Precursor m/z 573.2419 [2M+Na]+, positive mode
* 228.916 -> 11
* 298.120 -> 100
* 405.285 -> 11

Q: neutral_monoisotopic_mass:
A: 275.1270
Q: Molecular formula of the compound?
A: C14H17N3O3
Q: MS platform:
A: Bruker timsTOF Pro 2
Q: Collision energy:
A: 40 eV
Q: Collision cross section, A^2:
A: 226.7
